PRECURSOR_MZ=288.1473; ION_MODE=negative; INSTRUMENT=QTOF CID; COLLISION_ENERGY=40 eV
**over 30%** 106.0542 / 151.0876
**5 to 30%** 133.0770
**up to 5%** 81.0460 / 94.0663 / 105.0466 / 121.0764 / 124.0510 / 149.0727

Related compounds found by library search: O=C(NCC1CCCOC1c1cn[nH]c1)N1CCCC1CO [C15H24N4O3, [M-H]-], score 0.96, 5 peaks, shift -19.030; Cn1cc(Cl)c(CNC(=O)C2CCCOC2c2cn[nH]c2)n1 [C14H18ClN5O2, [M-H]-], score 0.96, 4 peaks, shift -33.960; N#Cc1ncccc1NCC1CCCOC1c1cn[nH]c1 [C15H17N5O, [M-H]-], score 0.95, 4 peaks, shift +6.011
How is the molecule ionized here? [M-H]-
Candidate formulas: C14H19N5O2 (+2.4 ppm), C9H19F4N5O (+6.9 ppm), C13H23NO6 (+7.1 ppm), C11H23N5O2S (-9.2 ppm); 12 CHNOPSFCl formulas within 10 ppm
Deduce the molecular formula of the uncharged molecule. C14H19N5O2
Assigned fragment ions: 151.0876 C8H11N2O-; 133.0770 C8H9N2-; 121.0764 C7H9N2-; 106.0542 C6H6N2-
Compound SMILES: Cn1nccc1C(=O)NCC1CCCOC1c1cn[nH]c1
